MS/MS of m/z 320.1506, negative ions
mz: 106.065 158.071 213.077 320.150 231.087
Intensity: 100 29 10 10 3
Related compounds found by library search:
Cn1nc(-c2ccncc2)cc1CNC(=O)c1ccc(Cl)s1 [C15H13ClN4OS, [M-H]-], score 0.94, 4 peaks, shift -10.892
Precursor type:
[M-H]-
What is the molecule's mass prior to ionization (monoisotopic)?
321.1590
Which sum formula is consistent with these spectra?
C18H19N5O
Which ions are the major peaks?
213.077 C11H9N4O-; 158.071 C9H8N3-; 106.065 C7H8N-
Substructure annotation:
urea, benzene ring, pyridine, pyrazole
Proposed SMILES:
Cc1ccccc1NC(=O)NCc1cc(-c2ccncc2)nn1C
Instrument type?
Orbitrap ID-X
Which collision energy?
NCE 20
